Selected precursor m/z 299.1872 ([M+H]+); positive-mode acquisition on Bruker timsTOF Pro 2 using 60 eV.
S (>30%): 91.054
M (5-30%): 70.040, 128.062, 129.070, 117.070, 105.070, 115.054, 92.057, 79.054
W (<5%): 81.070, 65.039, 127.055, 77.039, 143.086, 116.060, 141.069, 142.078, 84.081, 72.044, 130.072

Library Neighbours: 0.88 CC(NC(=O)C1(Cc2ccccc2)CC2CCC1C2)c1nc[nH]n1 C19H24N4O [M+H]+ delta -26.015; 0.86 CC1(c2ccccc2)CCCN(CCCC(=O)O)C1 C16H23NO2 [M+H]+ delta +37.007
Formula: C17H22N4O
Precursor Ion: C17H23N4O+
Fragments: 129.070 C10H9+; 128.062 C10H8+; 117.070 C9H9+; 115.054 C9H7+; 105.070 C8H9+; 91.054 C7H7+; 79.054 C6H7+; 70.040 C2H4N3+
Groups: amide, benzene ring
Smiles: C(c1ccccc1)C1(NC(=O)C(C)n2cncn2)CCCC1
